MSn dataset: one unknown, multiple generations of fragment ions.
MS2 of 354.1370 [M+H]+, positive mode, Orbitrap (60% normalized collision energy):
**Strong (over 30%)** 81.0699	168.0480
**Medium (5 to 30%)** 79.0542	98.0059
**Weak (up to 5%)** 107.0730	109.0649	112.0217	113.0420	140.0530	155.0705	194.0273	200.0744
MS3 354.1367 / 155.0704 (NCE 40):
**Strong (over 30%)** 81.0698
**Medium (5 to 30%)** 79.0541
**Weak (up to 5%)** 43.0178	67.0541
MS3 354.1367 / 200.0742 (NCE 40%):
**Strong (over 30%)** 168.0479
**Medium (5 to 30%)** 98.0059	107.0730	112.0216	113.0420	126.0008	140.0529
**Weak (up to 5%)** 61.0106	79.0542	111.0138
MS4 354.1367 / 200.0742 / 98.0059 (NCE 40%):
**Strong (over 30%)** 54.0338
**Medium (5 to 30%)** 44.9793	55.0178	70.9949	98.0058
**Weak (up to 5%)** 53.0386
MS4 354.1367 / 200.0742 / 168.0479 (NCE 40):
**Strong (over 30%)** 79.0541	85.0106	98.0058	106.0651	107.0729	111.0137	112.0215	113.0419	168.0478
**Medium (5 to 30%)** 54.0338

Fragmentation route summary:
C17H24NO5S+, minus C9H13NO2S gives C8H11O3+
C17H24NO5S+, minus C8H10O3 gives C9H14NO2S+, minus CH4O gives C8H10NOS+
FORMULA	C17H23NO5S
SMILES	CCCc1cc(C(=O)OC)c(NC(=O)C2CCCCC2C(=O)O)s1
